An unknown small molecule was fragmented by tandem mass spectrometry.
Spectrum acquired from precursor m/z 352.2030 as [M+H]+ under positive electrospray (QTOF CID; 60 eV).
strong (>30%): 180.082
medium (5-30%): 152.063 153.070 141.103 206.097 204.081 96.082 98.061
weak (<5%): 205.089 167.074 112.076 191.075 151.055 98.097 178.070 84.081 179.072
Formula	C21H25N3O2
Name	1-[3-(9H-carbazol-9-yl)-2-hydroxypropyl]piperidine-4-carboxamide
Smiles	NC(=O)C1CCN(CC(O)Cn2c3ccccc3c3ccccc32)CC1
